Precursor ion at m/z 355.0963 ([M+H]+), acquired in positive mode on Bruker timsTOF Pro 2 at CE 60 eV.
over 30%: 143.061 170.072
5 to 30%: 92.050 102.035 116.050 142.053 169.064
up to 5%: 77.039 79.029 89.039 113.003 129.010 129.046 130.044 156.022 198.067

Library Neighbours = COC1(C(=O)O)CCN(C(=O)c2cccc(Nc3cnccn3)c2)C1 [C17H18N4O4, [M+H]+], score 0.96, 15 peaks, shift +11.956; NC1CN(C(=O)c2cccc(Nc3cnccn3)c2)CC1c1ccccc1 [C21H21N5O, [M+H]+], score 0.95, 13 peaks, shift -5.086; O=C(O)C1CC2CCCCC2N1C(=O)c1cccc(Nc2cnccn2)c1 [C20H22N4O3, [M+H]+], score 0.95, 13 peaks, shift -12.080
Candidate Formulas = C18H15ClN4O2 (+1.9 ppm), C16H11F5N4 (-3.9 ppm), C19H10N6O2 (+7.1 ppm), C21H11FN4O (-7.5 ppm), C14H11ClN10 (+9.5 ppm); 126 CHNOPSFCl formulas within 10 ppm
Formula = C18H15ClN4O2
Diagnostic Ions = 77.039 = phenyl
Smiles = COc1cc(NC(=O)c2cccc(Nc3cnccn3)c2)ccc1Cl
